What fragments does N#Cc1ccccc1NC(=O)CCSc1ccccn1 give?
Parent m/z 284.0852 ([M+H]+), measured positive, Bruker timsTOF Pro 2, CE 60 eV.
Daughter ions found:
# major
78.035 [C5H4N+], 102.035 [C7H4N+], 112.023 [C5H6NS+]
# moderate
90.035 [C6H4N+], 117.046 [C7H5N2+], 119.061 [C7H7N2+], 145.040 [C8H5N2O+], 155.061 [C10H7N2+]
